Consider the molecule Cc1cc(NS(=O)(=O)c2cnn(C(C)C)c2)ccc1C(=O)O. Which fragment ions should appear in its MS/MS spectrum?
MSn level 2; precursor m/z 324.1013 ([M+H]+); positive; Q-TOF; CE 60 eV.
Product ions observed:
- 77.039:636 "C6H5+"
- 78.046:240 "C6H6+"
- 79.054:432 "C6H7+"
- 104.050:579 "C7H6N+"
- 105.057:439 "C7H7N+"
- 106.042:240
- 106.065:1000 "C7H8N+"
- 107.073:330 "C7H9N+"
- 122.060:307 "C7H8NO+"
- 130.991:199 "C3H3N2O2S+"
- 133.053:523 "C8H7NO+"
- 134.060:753 "C8H8NO+"
